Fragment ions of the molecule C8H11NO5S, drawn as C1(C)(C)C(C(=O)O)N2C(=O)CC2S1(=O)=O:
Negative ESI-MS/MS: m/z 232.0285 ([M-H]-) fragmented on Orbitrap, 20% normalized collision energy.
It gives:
41.0028 96 C2HO-
43.0185 354 C2H3O-
63.9620 121 O2S-
90.9854 31 C2H3O2S-
96.0814 129 C6H10N-
140.0711 999 C7H10NO2-
188.0380 664 C7H10NO3S-
232.0278 90 C8H10NO5S-
